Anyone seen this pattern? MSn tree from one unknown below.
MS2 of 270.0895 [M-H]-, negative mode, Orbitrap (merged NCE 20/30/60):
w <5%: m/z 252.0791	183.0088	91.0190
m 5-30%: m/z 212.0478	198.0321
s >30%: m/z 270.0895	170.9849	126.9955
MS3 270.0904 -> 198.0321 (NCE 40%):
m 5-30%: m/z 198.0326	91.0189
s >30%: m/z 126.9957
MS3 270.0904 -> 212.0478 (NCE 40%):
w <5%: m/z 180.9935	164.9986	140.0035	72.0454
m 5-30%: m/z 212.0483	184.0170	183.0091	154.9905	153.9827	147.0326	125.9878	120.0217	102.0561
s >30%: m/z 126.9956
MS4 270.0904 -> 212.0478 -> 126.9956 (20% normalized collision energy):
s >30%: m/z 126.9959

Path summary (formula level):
C13H17ClNO3- -(C4H8O)-> C9H9ClNO2-
C13H17ClNO3- -(C3H6O)-> C10H11ClNO2- -(C4H7NO)-> C6H4ClO-
Q: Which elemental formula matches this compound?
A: C13H18ClNO3
Q: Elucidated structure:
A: N(CC)(CC(C)(C)O)C(=O)c1cc(Cl)ccc1O
